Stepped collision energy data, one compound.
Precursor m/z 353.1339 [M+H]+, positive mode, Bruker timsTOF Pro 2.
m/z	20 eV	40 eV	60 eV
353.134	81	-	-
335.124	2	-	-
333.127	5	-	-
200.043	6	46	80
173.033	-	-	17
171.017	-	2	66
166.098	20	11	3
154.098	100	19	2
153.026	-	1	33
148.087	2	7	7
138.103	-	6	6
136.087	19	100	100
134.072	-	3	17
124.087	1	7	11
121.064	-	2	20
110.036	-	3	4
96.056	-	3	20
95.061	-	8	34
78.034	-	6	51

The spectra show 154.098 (C7H12N3O+) as the strongest signal at low energy, with 136.087 (C7H10N3+) taking its place at high energy.
{"fragments": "200.043 C8H5F3N3+; 173.033 C7H4F3N2+; 171.017 C7H2F3N2+; 166.098 C8H12N3O+; 154.098 C7H12N3O+; 153.026 C7H3F2N2+; 136.087 C7H10N3+; 134.072 C7H8N3+", "formula": "C15H15F3N6O", "smiles": "Cc1nnc(C2OCCC2CNc2ccc(C(F)(F)F)c(C#N)n2)[nH]1"}
